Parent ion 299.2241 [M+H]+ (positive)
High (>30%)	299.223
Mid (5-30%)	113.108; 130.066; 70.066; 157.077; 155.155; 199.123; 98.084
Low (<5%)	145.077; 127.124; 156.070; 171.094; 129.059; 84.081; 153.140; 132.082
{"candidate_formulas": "C17H31ClN2 (-2.5 ppm), C18H26N4 (+3.6 ppm), C12H28F2N4O2 (-4.1 ppm); 7 CHNOPSFCl formulas within 10 ppm", "formula": "C18H26N4", "fragments": "199.123 C13H15N2+, 157.077 C10H9N2+, 155.155 C9H19N2+, 145.077 C9H9N2+, 130.066 C9H8N+, 113.108 C6H13N2+, 98.084 C5H10N2+, 70.066 C4H8N+", "smiles": "CC(CCN1CCN(C)CC1)Nc1ccnc2ccccc12", "instrument": "Bruker timsTOF Pro 2", "collision_energy": "20/40/60 eV combined"}
